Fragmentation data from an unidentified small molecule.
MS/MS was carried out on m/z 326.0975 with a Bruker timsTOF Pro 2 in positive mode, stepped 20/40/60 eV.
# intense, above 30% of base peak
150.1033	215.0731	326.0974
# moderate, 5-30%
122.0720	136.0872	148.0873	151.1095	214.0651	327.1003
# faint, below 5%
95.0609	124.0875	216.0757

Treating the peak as [M+H]+ leaves a neutral of 326.0975 - 1.0073 = 325.0902 Da.
With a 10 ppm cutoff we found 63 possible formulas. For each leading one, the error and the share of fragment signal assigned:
C14H14ClF2N5 -1.1 ppm, 97%
C14H16FN3O3S +1.8 ppm, 97%
C13H15N3O7 -2.4 ppm, 97%
C12H18F3N3S2 +2.5 ppm, 97%
C10H15N9S2 +3.2 ppm, 97%
The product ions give C14H16FN3O3S and C13H15N3O7 the same support; formula: C14H16FN3O3S (+1.8 ppm, RDBE 8).
Here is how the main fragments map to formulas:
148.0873 C8H10N3+, loss of C6H7FO3S
136.0872 C7H10N3+, loss of C7H7FO3S
Our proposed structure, CC(Oc1ccc(F)cc1)c1nnc2n1CCS(=O)(=O)CC2, matches the formula C14H16FN3O3S.
